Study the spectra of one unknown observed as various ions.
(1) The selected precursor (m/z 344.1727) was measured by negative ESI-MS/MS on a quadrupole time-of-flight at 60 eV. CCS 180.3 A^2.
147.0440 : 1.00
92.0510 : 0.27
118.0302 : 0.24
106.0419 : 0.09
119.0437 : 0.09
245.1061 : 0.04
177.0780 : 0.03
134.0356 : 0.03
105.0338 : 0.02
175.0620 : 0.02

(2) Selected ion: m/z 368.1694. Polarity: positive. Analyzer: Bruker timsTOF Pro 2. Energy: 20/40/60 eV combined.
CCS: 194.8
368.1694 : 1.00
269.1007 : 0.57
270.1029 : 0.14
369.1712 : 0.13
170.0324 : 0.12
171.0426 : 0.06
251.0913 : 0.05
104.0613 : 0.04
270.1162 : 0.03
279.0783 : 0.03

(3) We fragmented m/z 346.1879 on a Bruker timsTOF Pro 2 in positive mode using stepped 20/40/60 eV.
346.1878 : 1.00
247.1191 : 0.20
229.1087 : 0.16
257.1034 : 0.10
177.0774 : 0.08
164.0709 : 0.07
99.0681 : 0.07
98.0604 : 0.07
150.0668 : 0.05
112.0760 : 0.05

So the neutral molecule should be 345.1800 from 344.1727 as [M-H]-, 345.1802 from 368.1694 as [M+Na]+, 345.1806 from 346.1879 as [M+H]+.
Formula: C17H23N5O3
Which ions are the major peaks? from the [M-H]- precursor, 245.1061 C12H13N4O2-; 177.0780 C8H9N4O-; 106.0419 C5H4N3-; 92.0510 C6H6N-
In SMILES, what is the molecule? O=C(N1CCCC1)C1(O)CCCN(Cc2cc(=O)n3nccc3[nH]2)C1
